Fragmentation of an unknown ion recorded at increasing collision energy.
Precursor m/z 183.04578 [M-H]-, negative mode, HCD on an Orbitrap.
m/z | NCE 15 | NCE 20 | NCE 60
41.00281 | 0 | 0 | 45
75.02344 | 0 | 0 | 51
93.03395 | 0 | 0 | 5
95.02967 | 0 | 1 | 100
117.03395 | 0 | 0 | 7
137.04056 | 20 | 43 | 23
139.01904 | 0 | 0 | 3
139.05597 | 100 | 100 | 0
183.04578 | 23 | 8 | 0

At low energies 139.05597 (C8H8FO-) dominates the spectrum; 95.02967 (C6H4F-) does so at high energies.
Q: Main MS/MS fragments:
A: 139.05597 C8H8FO-, 137.04056 C8H6FO-, 95.02967 C6H4F-, 75.02344 C6H3-, 41.00281 C2HO-
Q: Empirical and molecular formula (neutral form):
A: C9H9FO3
Q: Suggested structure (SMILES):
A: CC(O)(C(=O)O)c1cccc(F)c1
